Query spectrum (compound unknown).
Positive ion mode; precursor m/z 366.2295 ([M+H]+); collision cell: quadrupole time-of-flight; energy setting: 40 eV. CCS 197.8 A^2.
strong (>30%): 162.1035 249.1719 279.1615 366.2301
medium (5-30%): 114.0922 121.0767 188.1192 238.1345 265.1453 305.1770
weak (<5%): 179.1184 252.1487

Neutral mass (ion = [M+H]+): 366.2295 - 1.0073 = 365.2222 Da.
Note: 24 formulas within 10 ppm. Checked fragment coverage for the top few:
C18H36FNOS2 0.0 ppm, 57%
C21H27N5O +1.8 ppm, 98%
C16H27F4N5 +5.4 ppm, 58%
Peak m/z 114.0922 is consistent with C6H12NO+, a subformula of C21H27N5O but not of C16H27F4N5.
On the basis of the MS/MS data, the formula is C21H27N5O (+1.8 ppm; 11 rings and double bonds).
Explaining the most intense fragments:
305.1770 C19H21N4+, loss of C2H7NO
279.1615 C17H19N4+, loss of C4H9NO
265.1453 C16H17N4+, loss of C5H11NO
238.1345 C15H16N3+, loss of C6H12N2O
114.0922 C6H12NO+, loss of C15H16N4
Product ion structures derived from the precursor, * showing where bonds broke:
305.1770 *CCN(CC*)c1cc(C)nc2c(C)c(-c3ccc(C)cc3)nn12
238.1345 *c1cc(C)nc2c(C)c(-c3ccc(C)cc3)nn12
114.0922 *CCN(CC*)CCO
We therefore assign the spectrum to c1cc(-c2nn3c(N4CCN(CCO)CC4)cc(C)nc3c2C)ccc1C, a compound of formula C21H27N5O.
